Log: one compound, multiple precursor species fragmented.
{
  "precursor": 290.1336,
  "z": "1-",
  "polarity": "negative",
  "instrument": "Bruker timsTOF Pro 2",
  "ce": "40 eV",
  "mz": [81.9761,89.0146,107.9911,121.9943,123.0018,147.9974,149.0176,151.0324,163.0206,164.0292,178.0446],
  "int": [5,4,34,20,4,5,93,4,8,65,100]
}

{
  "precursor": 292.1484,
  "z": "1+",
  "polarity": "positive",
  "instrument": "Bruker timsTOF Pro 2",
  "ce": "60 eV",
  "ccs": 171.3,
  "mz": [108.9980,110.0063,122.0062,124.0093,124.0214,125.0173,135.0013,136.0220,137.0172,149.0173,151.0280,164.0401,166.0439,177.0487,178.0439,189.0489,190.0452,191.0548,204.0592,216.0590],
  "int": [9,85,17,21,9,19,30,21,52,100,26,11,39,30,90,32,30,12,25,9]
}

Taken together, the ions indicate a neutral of 291.1409 from 290.1336 as [M-H]-; 291.1411 from 292.1484 as [M+H]+.
Deduce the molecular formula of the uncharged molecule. C15H21N3OS
Determine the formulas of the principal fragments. from the [M-H]- precursor, 178.0446 C8H8N3S-; 164.0292 C7H6N3S-; 151.0324 C7H7N2S-; 149.0176 C7H5N2S-; 147.9974 C6H2N3S-
Proposed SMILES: s1ccc2c(NCC3(O)CCCC3(C)C)nc(C)nc12
